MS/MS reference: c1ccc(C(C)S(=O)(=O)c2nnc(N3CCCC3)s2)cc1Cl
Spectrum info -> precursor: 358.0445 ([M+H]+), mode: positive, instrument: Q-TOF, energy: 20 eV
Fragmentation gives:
{"productMz": [97.076,114.038,139.032,156.060,202.011,220.022,294.083,358.045],
 "intensity": [100,11,4,11,3,24,22,28]}
Ion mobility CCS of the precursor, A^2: 173.7
